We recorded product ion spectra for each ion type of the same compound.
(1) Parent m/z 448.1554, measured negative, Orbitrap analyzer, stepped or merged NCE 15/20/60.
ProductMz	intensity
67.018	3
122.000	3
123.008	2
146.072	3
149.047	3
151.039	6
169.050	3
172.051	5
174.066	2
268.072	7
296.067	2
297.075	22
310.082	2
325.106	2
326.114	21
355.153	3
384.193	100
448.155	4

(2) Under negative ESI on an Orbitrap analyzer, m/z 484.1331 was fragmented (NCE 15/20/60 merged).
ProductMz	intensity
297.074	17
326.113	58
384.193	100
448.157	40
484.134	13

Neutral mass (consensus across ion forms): 449.1627 from 448.1554 as [M-H]-, 449.1637 from 484.1331 as [M+Cl]-
Molecular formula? C21H27N3O6S. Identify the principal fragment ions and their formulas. from the [M-H]- precursor, 384.193 C21H26N3O4-. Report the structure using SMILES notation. CCOc1cc(C(=O)Nc2ccc3c(c2)N(C)S(=O)(=O)N3C)cc(OCC)c1OCC.
